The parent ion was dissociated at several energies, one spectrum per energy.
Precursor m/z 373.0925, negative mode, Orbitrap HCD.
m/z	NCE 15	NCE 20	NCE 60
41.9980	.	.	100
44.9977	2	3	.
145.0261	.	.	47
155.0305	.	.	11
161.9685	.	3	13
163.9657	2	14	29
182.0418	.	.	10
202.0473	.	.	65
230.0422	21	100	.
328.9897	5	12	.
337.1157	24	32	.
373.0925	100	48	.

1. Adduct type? [M+Cl]-
2. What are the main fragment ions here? 337.1157 C17H16F3N2O2-; 41.9980 CNO-
3. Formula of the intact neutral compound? C17H17F3N2O2
4. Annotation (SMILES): Cc1ccc(NC(=O)NCC(O)c2ccc(C(F)(F)F)cc2)cc1
